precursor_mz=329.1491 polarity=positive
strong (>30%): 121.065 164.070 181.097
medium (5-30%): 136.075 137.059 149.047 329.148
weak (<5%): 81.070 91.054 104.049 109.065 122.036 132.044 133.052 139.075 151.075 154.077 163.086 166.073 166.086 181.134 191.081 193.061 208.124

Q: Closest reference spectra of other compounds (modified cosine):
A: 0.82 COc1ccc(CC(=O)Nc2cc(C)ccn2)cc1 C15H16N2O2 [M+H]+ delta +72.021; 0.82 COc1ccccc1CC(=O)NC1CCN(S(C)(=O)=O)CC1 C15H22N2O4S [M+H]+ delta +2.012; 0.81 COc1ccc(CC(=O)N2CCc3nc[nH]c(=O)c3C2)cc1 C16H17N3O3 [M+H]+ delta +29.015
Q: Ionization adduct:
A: [M+H]+
Q: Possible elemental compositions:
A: C18H20N2O4 (-1.5 ppm), C12H21N6O3P (+1.7 ppm), C8H22Cl2N10 (+3.7 ppm); 25 CHNOPSFCl formulas within 5 ppm
Q: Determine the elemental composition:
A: C18H20N2O4
Q: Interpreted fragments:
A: 181.097 C9H13N2O2+, 164.070 C9H10NO2+, 121.065 C8H9O+
Q: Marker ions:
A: 121.065 = methoxybenzyl
Q: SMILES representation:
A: O=C(Cc1ccc(OC)cc1)NN=Cc1cccc(OC)c1OC
Q: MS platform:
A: Orbitrap ID-X
Q: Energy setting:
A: 30% (normalized)
